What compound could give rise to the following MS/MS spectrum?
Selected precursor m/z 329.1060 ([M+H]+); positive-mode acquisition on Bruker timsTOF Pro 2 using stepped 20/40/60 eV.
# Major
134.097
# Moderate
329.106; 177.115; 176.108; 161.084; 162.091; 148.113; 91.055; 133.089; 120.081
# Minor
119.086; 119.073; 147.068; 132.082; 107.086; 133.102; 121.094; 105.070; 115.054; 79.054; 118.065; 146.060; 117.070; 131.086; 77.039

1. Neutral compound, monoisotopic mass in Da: 328.0979
2. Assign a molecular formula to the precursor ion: C18H18ClN2O2+
3. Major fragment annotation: 176.108 C11H14NO+, 162.091 C10H12NO+, 148.113 C10H14N+, 134.097 C9H12N+, 133.089 C9H11N+, 120.081 C8H10N+, 119.086 C9H11+, 119.073 C8H9N+
4. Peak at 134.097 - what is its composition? C9H12N+
5. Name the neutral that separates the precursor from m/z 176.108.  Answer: C7H4ClNO
6. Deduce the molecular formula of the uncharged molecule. C18H17ClN2O2
7. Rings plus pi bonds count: 11
8. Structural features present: amide, nitrile, benzene ring, aryl chloride
9. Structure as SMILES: Cc1cc(C)c(NC(=O)COc2ccc(C#N)cc2Cl)c(C)c1
